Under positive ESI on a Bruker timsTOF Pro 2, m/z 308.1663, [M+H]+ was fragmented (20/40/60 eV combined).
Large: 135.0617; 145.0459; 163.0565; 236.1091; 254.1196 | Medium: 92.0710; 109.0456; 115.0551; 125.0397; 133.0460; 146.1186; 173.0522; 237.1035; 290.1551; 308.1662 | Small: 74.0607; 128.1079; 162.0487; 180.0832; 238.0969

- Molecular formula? C17H22FNO3
- Identify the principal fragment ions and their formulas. 254.1196 C13H17FNO3+, 236.1091 C13H15FNO2+, 163.0565 C10H8FO+, 145.0459 C10H6F+, 135.0617 C9H8F+
- Peaks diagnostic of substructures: 109.0456 = fluorobenzyl
- What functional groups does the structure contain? amide, alcohol, benzene ring, aryl fluoride
- Annotated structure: O=C(NCC(O)COCC1CC1)C1CC1c1ccccc1F
